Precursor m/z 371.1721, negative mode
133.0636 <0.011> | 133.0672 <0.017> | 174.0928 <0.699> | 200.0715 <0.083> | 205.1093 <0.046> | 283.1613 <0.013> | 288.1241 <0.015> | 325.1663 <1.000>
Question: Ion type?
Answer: [M+HCOO]-
Question: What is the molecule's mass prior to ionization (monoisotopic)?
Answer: 326.1743
Question: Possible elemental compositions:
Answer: C18H22N4O2 (-1.2 ppm), C14H18N10 (+7.1 ppm), C12H24F2N4O4 (-8.2 ppm); 31 CHNOPSFCl formulas within 10 ppm
Question: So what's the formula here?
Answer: C18H22N4O2
Question: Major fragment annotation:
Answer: 325.1663 C18H21N4O2-; 200.0715 C12H10NO2-; 174.0928 C11H12NO-
Question: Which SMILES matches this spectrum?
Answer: c1ccc2oc(C(C)NC(=O)NCc3cc(C)nn3C)c(C)c2c1
Question: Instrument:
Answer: Bruker timsTOF Pro 2
Question: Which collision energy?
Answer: 20 eV
Question: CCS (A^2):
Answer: 194.8
